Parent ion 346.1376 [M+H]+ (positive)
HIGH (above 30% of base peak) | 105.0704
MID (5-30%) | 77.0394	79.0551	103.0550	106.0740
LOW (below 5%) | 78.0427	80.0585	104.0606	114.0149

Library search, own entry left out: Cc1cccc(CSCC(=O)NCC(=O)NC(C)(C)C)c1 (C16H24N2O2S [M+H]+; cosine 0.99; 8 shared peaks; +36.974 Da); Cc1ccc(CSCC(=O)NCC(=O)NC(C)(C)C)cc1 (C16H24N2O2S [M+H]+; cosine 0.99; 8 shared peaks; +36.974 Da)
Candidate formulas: C12H20ClN7O3 (-3.7 ppm), C13H23F3NO4P (-3.9 ppm), C18H17F2N3O2 (+4.2 ppm), C15H21F2N3O2S (-5.6 ppm); 67 CHNOPSFCl formulas within 10 ppm
Formula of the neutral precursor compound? C18H17F2N3O2
Structure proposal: Cc1ccc(CN2CCC(NC(=O)c3ncc(F)cc3F)C2=O)cc1
Instrument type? Bruker timsTOF Pro 2
Energy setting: 60 eV
Collision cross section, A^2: 181.7
